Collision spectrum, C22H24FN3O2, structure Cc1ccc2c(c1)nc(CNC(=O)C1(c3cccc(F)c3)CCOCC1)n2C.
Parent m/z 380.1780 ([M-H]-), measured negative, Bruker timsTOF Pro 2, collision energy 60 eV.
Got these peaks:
95.028 4, 101.039 13, 121.045 70, 127.054 4, 127.058 2, 135.061 33, 145.045 12, 147.061 36, 148.033 5, 149.039 5, 149.076 19, 157.066 7, 159.061 36, 162.049 5, 175.056 29, 177.071 100, 179.087 38
Ion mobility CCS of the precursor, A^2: 194.1
